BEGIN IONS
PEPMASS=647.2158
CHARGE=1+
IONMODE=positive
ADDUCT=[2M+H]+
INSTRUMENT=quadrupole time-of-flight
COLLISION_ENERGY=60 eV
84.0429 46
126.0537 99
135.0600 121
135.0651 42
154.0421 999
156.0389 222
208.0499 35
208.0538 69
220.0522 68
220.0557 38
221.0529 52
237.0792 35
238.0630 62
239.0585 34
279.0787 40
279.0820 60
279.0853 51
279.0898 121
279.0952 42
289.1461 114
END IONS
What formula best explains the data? C15H18ClN3O3
Precursor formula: C30H37Cl2N6O6+
Name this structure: 2-[(1-acetylazetidin-3-yl)formamido]-2-(3-chlorophenyl)propanamide
Inferred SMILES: CC(=O)N1CC(C(=O)NC(C)(C(N)=O)c2cccc(Cl)c2)C1
